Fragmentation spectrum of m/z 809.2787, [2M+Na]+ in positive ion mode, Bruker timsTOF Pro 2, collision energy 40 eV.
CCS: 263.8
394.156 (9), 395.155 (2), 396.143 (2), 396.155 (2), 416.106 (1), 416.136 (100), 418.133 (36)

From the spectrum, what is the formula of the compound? C19H24ClN3O4
